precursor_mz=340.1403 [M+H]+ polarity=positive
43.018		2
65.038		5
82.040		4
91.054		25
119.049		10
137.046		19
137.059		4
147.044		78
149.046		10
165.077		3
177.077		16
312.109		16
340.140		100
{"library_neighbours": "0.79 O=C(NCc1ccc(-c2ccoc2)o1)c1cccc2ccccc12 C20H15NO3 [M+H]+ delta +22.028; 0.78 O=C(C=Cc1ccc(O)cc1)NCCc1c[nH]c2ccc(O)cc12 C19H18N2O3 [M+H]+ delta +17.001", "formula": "C17H17N5O3", "fragments": "147.044 C9H7O2+; 137.046 C5H5N4O+; 91.054 C7H7+", "smiles": "CC(=O)c1ccc(C(=O)NCc2nnc3c(OCC)nccn23)cc1", "instrument": "Orbitrap ID-X, MSn scans merged into one pseudo-MS2", "collision_energy": "merged NCE 15/20/40/60"}
